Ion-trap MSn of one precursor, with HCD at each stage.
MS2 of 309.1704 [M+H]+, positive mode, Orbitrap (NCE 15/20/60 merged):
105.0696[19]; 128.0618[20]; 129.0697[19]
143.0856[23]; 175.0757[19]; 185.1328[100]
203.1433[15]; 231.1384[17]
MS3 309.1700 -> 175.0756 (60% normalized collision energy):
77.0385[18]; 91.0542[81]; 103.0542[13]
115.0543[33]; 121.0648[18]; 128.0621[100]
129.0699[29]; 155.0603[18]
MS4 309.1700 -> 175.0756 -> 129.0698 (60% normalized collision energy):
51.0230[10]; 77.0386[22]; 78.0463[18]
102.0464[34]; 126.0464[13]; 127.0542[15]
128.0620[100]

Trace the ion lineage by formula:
C17H25O5+ -(C6H14O3)-> C11H11O2+ -(CH2O2)-> C10H9+
Formula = C17H24O5
Smiles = C(C)(=O)OCCCC(C)C1=C(C)CC2OC(=O)C(=C)C2C1O
Name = Inulicin
